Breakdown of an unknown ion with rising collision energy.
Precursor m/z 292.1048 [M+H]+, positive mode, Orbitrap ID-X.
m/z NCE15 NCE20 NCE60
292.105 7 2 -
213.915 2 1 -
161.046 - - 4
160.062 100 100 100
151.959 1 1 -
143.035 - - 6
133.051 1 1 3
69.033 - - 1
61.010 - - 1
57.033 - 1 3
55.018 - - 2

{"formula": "C12H13N5O4", "class": "Nucleosides, nucleotides, and analogues > Pyrrolopyrimidine nucleosides and nucleotides", "np_class": "Carbohydrates; Nucleosides", "smiles": "N#Cc1cn(C2OC(CO)C(O)C2O)c2ncnc(N)c12", "name": "Toyocamycin"}
